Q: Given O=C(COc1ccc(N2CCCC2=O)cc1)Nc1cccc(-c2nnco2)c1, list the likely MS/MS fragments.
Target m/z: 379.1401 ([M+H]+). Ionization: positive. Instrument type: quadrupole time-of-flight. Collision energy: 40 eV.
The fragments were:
[69.0333, 105]
[105.0702, 66]
[122.0604, 525]
[133.0645, 49]
[144.0810, 49]
[148.0759, 49]
[160.0761, 274]
[162.0916, 734]
[174.0674, 41]
[176.0711, 999]
[177.0783, 668]
[188.0709, 36]
[190.0867, 747]
[202.0612, 139]
[218.0822, 43]
CCS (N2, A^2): 182.0
